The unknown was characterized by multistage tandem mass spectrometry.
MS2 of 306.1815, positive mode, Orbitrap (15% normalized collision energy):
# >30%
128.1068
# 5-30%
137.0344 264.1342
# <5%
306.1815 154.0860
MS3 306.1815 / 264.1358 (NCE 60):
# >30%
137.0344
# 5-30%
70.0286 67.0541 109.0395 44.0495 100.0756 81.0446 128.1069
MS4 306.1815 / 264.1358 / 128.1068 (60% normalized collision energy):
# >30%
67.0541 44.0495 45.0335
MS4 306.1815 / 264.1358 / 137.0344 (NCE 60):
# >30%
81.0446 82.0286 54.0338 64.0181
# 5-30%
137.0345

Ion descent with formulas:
C16H24N3O3+, minus C3H6 gives C13H18N3O3+, minus C6H4N2O2 gives C7H14NO+
C16H24N3O3+, minus C3H6 gives C13H18N3O3+, minus C7H13NO gives C6H5N2O2+
Question: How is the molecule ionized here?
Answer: [M+H]+
Question: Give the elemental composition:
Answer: C16H23N3O3
Question: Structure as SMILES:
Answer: CC(C)Oc1ncccc1NC(=O)N1CCOCC2(CC2)C1
